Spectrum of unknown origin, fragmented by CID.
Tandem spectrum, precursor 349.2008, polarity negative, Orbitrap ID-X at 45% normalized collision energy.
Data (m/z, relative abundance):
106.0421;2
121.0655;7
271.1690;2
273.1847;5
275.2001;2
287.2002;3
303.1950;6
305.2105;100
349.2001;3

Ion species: [M-H]-. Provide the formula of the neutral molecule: C20H30O5. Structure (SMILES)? CC1C2=CC(=O)OC2(O)CC2C1C(O)CC1C(C)(CO)CCCC21C.
